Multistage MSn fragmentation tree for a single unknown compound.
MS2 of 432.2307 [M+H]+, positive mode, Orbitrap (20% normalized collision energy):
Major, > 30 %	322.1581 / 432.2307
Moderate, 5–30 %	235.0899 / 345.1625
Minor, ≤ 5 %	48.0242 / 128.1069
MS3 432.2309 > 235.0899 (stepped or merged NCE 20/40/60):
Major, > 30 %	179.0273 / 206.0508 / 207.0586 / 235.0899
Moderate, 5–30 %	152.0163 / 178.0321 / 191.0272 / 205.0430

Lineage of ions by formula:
C23H34N3O3S+ -(C11H19NO2)-> C12H15N2OS+
Question: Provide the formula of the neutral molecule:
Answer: C23H33N3O3S
Question: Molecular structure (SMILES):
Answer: CCOc1cccc2sc(N(CCCN3CCOCC3)C(=O)C3CCCCC3)nc12
